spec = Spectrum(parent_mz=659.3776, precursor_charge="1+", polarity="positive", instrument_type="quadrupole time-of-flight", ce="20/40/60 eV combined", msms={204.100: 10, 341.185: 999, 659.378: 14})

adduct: [2M+Na]+
neutral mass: 318.1943
formula: C18H26N2O3
precursor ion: C36H52N4NaO6+
fragments: 341.185 C18H26N2NaO3+
rdbe: 7
name: 3-(dicyclopropylmethyl)-1-[(furan-2-yl)methyl]-1-[(oxolan-2-yl)methyl]urea
smiles: O=C(NC(C1CC1)C1CC1)N(Cc1ccco1)CC1CCCO1
